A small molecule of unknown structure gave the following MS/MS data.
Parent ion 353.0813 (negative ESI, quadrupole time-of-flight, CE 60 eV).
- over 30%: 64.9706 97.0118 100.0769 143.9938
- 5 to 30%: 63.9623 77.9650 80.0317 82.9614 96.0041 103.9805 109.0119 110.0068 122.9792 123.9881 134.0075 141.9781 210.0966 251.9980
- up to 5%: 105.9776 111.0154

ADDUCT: [M-H]-
FORMULA: C13H20F2N2O3S2
SMILES: CC(C)(C)C(=O)NCCc1ccc(S(=O)(=O)NCC(F)F)s1
